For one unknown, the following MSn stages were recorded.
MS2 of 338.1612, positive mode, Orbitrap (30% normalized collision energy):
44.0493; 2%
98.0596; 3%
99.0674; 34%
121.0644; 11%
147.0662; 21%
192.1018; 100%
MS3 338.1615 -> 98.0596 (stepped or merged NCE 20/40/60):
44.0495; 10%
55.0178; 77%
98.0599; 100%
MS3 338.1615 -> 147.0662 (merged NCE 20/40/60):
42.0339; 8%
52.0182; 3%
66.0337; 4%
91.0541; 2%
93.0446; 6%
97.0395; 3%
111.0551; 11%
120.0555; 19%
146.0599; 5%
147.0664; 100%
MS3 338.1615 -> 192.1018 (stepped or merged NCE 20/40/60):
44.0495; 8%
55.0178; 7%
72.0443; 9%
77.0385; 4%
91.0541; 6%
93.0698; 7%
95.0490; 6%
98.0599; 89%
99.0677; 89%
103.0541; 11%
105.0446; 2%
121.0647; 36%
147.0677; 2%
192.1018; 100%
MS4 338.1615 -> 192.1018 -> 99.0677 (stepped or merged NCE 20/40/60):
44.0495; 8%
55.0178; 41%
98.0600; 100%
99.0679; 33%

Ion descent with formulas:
C18H20N5O2+ -(C13H12N4O)-> C5H8NO+
C18H20N5O2+ -(C11H13NO2)-> C7H7N4+
C18H20N5O2+ -(C7H6N4)-> C11H14NO2+ -(C6H5O)-> C5H9NO+
adduct	[M+H]+
formula	C18H19N5O2
smiles	CC(Oc1ccccc1)C(=O)NCCn1ccnc1-c1cnccn1
